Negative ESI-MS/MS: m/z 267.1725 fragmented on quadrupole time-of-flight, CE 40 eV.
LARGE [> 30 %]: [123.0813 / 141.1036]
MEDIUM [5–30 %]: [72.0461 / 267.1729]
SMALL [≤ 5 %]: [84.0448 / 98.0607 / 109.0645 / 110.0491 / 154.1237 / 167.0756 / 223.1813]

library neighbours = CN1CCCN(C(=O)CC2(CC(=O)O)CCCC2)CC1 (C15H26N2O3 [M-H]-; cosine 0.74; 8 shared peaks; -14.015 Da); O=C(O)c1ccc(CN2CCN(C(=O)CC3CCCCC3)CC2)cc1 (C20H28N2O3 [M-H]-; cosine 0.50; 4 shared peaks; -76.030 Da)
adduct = [M-H]-
candidate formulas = C14H24N2O3 (+4.0 ppm), C14H24F4 (-6.1 ppm), C7H21FN8O2 (+9.8 ppm); 10 CHNOPSFCl formulas within 10 ppm
formula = C14H24N2O3
smiles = CN1CCN(C(=O)CC2(CC(=O)O)CCCC2)CC1
